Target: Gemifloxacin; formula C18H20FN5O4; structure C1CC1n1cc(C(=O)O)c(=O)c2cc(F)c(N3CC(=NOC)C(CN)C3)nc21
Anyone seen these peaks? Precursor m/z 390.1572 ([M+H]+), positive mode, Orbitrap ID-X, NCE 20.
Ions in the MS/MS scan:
Mz: [390.1577, 359.1402, 358.1316, 330.1127, 329.1048, 285.1147, 276.0780, 264.0780, 95.0603, 83.0603]
int: [100, 14, 18, 55, 67, 41, 99, 32, 35, 68]
ion: ["C18H21FN5O4+", "C17H18FN5O3+", "C17H17FN5O3+", null, "C16H14FN4O3+", "C15H14FN4O+", "C13H11FN3O3+", "C12H11FN3O3+", "C5H7N2+", "C4H7N2+"]
